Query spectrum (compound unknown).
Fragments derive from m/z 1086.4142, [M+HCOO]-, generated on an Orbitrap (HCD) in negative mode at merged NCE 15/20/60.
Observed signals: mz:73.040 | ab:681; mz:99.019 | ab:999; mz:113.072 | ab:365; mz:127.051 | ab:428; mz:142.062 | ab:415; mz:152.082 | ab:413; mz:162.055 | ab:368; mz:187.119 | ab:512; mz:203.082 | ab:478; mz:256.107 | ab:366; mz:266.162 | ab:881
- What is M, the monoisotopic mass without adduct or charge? 1041.4161
- Composition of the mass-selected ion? C46H64N13O14S2-
- Fragmentation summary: 187.119 C7H15N4O2-; 99.019 C3H3N2O2-; 73.040 C2H5N2O-
- How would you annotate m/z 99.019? C3H3N2O2-
- Loss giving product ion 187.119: C39H49N9O12S2
- Neutral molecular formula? C45H63N13O12S2
- How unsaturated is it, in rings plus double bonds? 21
- What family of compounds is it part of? Carboxylic acids and derivatives / Amino acids, peptides, and analogues
- Which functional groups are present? amide, lactam, phenol, primary amine, benzene ring, pyrrolidine
- Report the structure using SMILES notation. N1C(=O)C(N)CSSCC(C(=O)N2CCCC2C(=O)NC(CCCN)C(=O)NCC(N)=O)NC(=O)C(CC(N)=O)NC(=O)C(CCC(N)=O)NC(=O)C(Cc2ccccc2)NC(=O)C1Cc1ccc(O)cc1
- Common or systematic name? Ornipressin
